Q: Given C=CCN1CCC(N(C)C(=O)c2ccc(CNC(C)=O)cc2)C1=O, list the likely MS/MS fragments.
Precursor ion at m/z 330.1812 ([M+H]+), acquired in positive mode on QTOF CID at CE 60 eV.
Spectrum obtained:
```text
m/z 77.0390, y 329, id C6H5+
m/z 79.0547, y 395, id C6H7+
m/z 89.0389, y 999, id C7H5+
m/z 91.0548, y 39, id C7H7+
m/z 105.0336, y 256, id C7H5O+
m/z 106.0656, y 902, id C7H8N+
m/z 107.0492, y 41, id C7H7O+
m/z 116.0500, y 185, id C8H6N+
m/z 134.0607, y 454, id C8H8NO+
m/z 148.0760, y 65, id C9H10NO+
m/z 176.0711, y 165, id C10H10NO2+
```
Collision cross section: 185.2
